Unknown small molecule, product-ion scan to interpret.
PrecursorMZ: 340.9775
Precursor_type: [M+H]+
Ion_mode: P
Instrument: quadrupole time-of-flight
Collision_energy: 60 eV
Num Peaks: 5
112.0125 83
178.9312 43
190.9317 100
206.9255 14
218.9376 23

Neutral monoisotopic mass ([M+H]+): 340.9775 - 1.0073 = 339.9702 Da
Allowing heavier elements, C10H11BrF2N2O2S fits at +2.8 ppm (RDBE 5).
Consistent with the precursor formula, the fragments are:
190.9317 C6H2BrF2+, loss of C4H10N2O2S
112.0125 C6H2F2+, loss of C4H10BrN2O2S
Fragment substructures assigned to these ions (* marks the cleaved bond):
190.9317 *c1cc(Br)c(F)cc1F
112.0125 *c1cc(*)c(F)cc1F
Formula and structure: C10H11BrF2N2O2S; NC1CCN(S(=O)(=O)c2cc(Br)c(F)cc2F)C1
